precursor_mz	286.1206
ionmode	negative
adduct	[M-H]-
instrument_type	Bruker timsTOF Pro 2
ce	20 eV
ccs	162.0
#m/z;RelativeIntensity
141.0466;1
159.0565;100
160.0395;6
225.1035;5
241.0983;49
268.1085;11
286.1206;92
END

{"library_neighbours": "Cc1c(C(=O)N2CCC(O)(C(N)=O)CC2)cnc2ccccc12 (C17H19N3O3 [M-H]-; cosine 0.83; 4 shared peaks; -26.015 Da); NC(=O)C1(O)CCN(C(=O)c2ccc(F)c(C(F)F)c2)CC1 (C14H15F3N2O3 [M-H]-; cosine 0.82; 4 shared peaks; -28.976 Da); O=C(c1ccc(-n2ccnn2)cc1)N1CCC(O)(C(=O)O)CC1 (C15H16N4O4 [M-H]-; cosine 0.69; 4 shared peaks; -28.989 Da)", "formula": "C15H17N3O3", "precursor_ion": "C15H16N3O3-", "fragments": "268.1085 C15H14N3O2-, 241.0983 C14H13N2O2-, 225.1035 C14H13N2O-, 159.0565 C9H7N2O-", "smiles": "O=C(N)C1(O)CCN(C(=O)c2cccc3cc[nH]c23)CC1"}
